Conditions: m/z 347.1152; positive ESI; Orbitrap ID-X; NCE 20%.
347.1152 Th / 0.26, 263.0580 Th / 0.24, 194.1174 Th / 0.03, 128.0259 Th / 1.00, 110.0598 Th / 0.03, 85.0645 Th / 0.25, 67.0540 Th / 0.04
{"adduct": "[M+H]+", "neutral_mass": "346.1084", "formula": "C18H19ClN2O3", "fragments": "263.0580 C13H12ClN2O2+, 128.0259 C6H7ClN+, 85.0645 C5H9O+, 67.0540 C5H7+", "smiles": "O=C(Nc1ccc(Cl)cc1)Nc1cccc(OCC2CCCO2)c1"}
